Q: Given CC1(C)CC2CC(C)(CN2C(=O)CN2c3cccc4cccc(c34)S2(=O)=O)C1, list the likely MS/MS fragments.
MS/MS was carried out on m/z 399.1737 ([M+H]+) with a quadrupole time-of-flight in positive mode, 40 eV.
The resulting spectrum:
over 30%: 218.0278 [C11H8NO2S+]
5 to 30%: 81.0704 [C6H9+],95.0861 [C7H11+],137.1334 [C10H17+]
up to 5%: 127.0549 [C10H7+],154.0663 [C11H8N+]
CCS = 192.2
